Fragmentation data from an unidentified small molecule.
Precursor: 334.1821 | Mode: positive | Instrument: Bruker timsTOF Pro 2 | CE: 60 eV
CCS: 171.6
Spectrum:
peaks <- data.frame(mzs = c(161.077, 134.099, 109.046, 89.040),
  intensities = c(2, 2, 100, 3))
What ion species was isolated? [M+H-H2O]+. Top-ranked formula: C19H26FNO4. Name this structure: 3-[4-(2-fluorophenyl)-2-methyl-N-(oxan-4-yl)butanamido]propanoic acid. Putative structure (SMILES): CC(CCc1ccccc1F)C(=O)N(CCC(=O)O)C1CCOCC1.
